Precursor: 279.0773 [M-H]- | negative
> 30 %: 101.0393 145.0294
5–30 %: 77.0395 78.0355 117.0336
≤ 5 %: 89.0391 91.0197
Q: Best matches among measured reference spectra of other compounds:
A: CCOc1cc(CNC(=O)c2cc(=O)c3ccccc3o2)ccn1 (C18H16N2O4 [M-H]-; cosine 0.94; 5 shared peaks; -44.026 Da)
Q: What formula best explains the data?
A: C16H12N2O3
Q: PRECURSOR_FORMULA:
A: C16H11N2O3-
Q: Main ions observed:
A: 145.0294 C9H5O2-, 101.0393 C8H5-, 77.0395 C6H5-
Q: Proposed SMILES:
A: O=C(NCc1ccncc1)c1cc(=O)c2ccccc2o1
Q: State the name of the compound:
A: 4-oxo-N-[(pyridin-4-yl)methyl]-4H-chromene-2-carboxamide
Q: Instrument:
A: Bruker timsTOF Pro 2
Q: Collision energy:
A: 60 eV
Q: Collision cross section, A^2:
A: 167.8
